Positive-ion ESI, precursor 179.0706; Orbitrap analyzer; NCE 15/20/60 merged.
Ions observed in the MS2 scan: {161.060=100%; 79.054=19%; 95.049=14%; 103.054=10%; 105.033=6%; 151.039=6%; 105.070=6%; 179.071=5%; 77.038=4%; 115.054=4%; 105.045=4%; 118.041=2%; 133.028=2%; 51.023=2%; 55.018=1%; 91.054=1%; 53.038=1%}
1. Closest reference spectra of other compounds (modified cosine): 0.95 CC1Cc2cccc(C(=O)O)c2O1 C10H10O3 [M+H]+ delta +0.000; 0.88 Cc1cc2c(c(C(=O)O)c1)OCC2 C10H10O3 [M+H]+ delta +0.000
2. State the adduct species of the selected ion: [M+H]+
3. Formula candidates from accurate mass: C10H10O3 (+1.8 ppm), C8H12F2S (+3.1 ppm), C7H11FO4 (-4.6 ppm)
4. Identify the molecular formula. C10H10O3
5. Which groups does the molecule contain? carboxylic acid, benzene ring
6. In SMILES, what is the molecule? CC1COc2c(C(=O)O)cccc21
